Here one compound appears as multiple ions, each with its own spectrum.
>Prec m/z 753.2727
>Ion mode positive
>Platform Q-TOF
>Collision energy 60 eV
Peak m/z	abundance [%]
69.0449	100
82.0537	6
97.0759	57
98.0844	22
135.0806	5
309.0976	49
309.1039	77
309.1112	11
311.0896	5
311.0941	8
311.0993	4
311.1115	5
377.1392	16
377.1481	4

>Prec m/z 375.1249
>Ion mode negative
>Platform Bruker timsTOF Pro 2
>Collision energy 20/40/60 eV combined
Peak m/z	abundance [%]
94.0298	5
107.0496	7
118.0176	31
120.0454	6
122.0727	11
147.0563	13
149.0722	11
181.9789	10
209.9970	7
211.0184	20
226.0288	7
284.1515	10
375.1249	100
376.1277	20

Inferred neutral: 376.1327 from 753.2727 as [2M+H]+; 376.1322 from 375.1249 as [M-H]-
{"formula": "C16H20N6O3S", "fragments": "from the [M-H]- precursor, 211.0184 C8H7N2O3S-, 209.9970 C7H4N3O3S-, 149.0722 C8H9N2O-, 147.0563 C8H7N2O-, 122.0727 C6H8N3-", "smiles": "CCc1noc2ncc(S(=O)(=O)N3CCN(C)C(c4ncc[nH]4)C3)cc12", "name": "4-({3-ethyl-[1,2]oxazolo[5,4-b]pyridin-5-yl}sulfonyl)-2-(1H-imidazol-2-yl)-1-methylpiperazine"}
